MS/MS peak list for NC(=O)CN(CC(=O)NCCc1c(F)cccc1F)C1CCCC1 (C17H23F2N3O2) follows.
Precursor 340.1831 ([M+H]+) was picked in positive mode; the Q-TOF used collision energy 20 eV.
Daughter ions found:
> 30 % at m/z 227.100 [C11H13F2N2O+], 295.162 [C16H21F2N2O+], 340.183 [C17H24F2N3O2+].
5–30 % at m/z 155.118 [C8H15N2O+], 170.078 [C9H10F2N+], 272.121 [C12H16F2N3O2+].
≤ 5 % at m/z 87.055 [C3H7N2O+], 158.078 [C8H10F2N+].
